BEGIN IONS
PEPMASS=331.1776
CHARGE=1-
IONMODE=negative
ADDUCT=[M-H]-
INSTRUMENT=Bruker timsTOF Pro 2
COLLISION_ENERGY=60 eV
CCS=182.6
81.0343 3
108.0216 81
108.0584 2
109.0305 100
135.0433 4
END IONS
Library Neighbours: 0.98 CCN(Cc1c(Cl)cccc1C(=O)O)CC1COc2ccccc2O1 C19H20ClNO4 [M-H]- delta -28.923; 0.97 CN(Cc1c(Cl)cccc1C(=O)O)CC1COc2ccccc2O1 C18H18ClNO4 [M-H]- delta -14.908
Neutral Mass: 332.1848
Candidate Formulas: C17H24N4O3 (+0.1 ppm), C10H24N10OS (-2.0 ppm), C12H25ClN8O (+2.7 ppm), C16H28O7 (+4.1 ppm); 25 CHNOPSFCl formulas within 10 ppm
Formula: C17H24N4O3
Fragments: 135.0433 C8H7O2-; 109.0305 C6H5O2-; 108.0216 C4H2N3O-; 81.0343 C5H5O-
Groups: methoxy; tertiary amine; benzene ring; pyrrolidine
Smiles: CCOc1ccccc1OCCN1CC(OC)C(c2c[nH]nn2)C1
